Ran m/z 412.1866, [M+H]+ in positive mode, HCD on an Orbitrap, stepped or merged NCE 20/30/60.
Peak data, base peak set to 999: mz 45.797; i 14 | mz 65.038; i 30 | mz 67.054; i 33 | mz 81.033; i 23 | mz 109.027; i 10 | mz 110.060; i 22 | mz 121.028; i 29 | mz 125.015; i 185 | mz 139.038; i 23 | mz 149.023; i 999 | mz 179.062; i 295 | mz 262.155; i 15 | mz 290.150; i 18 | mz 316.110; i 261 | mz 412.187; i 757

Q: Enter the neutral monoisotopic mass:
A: 411.1794
Q: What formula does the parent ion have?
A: C22H26N3O5+
Q: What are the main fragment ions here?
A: 316.110 C19H14N3O2+, 125.015 C8HN2+
Q: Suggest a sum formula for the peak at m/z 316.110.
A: C19H14N3O2+
Q: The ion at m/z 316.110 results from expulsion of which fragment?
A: C3H12O3
Q: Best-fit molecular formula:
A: C22H25N3O5
Q: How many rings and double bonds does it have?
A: 12
Q: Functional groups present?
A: amide, benzene ring, piperidine, pyrrolidine
Q: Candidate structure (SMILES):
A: Cc1oc(C2CCN(C(=O)c3ccc4c(c3)OCO4)CC2)nc1C(=O)N1CCCC1
Q: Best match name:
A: 1-(2H-1,3-BENZODIOXOLE-5-CARBONYL)-4-[5-METHYL-4-(PYRROLIDINE-1-CARBONYL)-1,3-OXAZOL-2-YL]PIPERIDINE
